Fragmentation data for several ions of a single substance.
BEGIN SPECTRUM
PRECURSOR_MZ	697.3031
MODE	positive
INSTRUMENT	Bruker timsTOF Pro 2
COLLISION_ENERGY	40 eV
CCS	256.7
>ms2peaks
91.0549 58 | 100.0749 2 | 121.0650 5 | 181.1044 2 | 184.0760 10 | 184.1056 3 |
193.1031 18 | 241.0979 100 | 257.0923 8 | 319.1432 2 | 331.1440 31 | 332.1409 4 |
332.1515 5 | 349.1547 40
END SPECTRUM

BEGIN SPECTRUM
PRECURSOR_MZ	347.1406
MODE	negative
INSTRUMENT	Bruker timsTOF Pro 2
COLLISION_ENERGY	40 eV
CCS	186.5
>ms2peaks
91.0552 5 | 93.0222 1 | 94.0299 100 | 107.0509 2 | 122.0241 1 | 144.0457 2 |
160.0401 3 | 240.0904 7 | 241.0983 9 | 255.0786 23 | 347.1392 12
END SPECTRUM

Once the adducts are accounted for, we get 348.1479 from 697.3031 as [2M+H]+, 348.1479 from 347.1406 as [M-H]-.
Formula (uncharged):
C21H20N2O3
Annotate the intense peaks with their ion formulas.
from the [2M+H]+ precursor, 349.1547 C21H21N2O3+; 331.1440 C21H19N2O2+; 241.0979 C14H13N2O2+; 193.1031 C15H13+; 91.0549 C7H7+
What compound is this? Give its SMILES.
[nH]1ccc(C(=O)NCc2cccc(COCc3ccccc3)c2)cc1=O
